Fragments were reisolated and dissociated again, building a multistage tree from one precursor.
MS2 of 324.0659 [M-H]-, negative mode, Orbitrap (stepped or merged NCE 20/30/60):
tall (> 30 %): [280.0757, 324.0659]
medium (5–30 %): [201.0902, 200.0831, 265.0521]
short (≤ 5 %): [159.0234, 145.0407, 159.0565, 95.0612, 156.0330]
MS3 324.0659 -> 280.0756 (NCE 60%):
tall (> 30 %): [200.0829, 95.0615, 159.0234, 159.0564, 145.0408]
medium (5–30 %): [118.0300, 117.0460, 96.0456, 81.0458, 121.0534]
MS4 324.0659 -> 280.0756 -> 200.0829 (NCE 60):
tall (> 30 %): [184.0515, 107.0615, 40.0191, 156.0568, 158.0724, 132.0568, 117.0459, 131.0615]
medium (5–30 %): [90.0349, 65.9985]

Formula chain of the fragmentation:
C13H14N3O5S- -(CO2)-> C12H14N3O3S-
FORMULA: C13H15N3O5S
SMILES: COc1ccc(C(=O)O)c(NS(=O)(=O)c2cn(C)nc2C)c1
